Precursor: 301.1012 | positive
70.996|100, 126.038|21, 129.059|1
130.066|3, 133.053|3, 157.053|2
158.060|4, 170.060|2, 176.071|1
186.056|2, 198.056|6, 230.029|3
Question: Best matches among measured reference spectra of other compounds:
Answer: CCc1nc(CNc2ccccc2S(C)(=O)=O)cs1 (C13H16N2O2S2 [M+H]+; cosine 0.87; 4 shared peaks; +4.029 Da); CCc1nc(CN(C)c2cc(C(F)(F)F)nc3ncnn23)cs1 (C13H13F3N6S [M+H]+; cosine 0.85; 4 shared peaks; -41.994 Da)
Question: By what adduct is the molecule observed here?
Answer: [M+H]+
Question: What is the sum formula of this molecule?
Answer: C16H16N2O2S
Question: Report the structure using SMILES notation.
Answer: c1(OC)ccc2c(OCc3csc(CC)n3)ccnc2c1
Question: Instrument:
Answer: Bruker timsTOF Pro 2
Question: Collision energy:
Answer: 60 eV
Question: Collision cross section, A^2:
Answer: 167.4
